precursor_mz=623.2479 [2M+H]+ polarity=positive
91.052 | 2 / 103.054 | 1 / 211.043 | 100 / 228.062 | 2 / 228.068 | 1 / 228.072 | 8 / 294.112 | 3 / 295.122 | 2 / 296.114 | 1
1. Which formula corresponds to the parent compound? C15H21NO4S
2. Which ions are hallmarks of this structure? 91.052 = benzyl/tropylium
3. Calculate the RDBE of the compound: 6
4. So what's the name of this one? 4-ethyl-3-methanesulfonyl-N-[(1r,3s)-3-hydroxy-3-methylcyclobutyl]benzamide
5. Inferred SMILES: C1(C)(O)CC(NC(=O)c2ccc(CC)c(S(C)(=O)=O)c2)C1
6. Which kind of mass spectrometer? Bruker timsTOF Pro 2
7. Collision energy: 60 eV
8. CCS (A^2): 227.6
